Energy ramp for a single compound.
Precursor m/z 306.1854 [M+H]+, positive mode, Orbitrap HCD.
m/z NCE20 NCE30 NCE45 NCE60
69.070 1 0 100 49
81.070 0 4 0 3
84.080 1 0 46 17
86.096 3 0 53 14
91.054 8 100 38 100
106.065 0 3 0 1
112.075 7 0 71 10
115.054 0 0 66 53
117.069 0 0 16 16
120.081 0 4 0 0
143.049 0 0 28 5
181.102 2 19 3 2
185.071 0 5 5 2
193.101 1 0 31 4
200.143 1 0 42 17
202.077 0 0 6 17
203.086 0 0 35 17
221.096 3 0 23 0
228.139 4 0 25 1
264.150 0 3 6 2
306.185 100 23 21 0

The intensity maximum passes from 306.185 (C21H24NO+) at low energy to 91.054 (C7H7+) at high energy.
1. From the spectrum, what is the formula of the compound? C21H23NO
2. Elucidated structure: c1(C2(c3ccccc3)CC2C(=O)N2CCCCC2)ccccc1
